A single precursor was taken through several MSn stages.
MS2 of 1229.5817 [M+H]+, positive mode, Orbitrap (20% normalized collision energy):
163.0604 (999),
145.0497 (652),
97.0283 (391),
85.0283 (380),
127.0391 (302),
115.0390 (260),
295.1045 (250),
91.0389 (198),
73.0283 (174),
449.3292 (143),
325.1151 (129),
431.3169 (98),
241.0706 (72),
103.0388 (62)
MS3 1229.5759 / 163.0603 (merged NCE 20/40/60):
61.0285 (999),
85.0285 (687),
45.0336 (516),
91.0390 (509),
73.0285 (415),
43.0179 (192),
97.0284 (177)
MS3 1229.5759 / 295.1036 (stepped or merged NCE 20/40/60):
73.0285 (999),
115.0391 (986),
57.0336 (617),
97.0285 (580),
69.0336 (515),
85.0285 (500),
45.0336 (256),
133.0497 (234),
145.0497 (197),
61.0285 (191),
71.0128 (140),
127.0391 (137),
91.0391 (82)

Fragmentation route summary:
C56H93O29+, minus C50H82O24 gives C6H11O5+
C56H93O29+, minus C45H74O20 gives C11H19O9+
1. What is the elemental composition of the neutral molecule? C56H92O29
2. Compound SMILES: OC1C(OC2C(OC3C(CO)OC(OC4CC5CCC6C(CCC7(C)C6C(O)C6OC8(CCC(C)CO8)C(C)C67)C5(C)CC4O)C(O)C3O)OC(CO)C(O)C2OC2OCC(O)C(O)C2O)OC(CO)C(O)C1OC1OC(CO)C(O)C(O)C1O
3. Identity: Digitonin
